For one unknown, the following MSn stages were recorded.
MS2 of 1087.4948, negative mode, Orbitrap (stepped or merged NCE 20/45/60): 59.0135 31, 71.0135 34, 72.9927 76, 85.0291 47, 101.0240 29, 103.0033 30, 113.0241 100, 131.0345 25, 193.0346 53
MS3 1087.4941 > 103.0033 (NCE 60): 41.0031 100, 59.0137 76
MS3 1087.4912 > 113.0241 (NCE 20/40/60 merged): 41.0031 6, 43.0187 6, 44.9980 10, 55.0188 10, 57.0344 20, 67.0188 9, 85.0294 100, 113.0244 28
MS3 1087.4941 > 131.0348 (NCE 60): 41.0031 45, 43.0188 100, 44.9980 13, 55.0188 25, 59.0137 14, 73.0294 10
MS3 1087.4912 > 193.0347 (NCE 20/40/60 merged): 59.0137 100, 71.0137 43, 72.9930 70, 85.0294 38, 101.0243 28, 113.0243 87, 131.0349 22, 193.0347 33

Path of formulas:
C52H79O24- -(C49H76O20)-> C3H3O4-
C52H79O24- -(C47H74O21)-> C5H5O3-
C52H79O24- -(C47H72O20)-> C5H7O4-
C52H79O24- -(C46H70O17)-> C6H9O7-
{"adduct": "[M-H]-", "formula": "C52H80O24", "class": "Prenol lipids / Terpene glycosides", "name": "3-GluA-28-Xyl(1-4)Rha(1-2)Ara Medicagenic acid (NMR)", "smiles": "CC1OC(OC2C(OC(=O)C34CCC(C)(C)CC3C3=CCC5C6(C)CC(O)C(OC7OC(C(=O)O)C(O)C(O)C7O)C(C)(C(=O)O)C6CCC5(C)C3(C)CC4)OCC(O)C2O)C(O)C(O)C1OC1OCC(O)C(O)C1O"}
